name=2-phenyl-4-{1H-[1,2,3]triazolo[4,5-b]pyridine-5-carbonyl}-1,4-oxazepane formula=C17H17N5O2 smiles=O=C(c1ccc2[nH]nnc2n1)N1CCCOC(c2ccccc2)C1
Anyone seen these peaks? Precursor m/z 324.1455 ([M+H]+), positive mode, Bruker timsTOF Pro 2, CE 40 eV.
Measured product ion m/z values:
86.0610; 148
105.0702; 288
119.0332; 999
130.0660; 116
132.0812; 223
147.0309; 443
160.1126; 117
176.0575; 299
Collision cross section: 171.1
